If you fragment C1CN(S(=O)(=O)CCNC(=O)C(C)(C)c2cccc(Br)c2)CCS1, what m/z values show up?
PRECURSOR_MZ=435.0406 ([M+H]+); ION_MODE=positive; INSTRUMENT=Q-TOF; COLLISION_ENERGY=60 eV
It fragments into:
# +++, > 30 %
118.0777 [C9H10+],168.9662,196.9974
# ++, 5–30 %
76.0218 [C2H6NS+],104.0521 [C4H10NS+],117.0702 [C9H9+],147.0784,170.9571
Ion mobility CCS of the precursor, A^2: 194.5
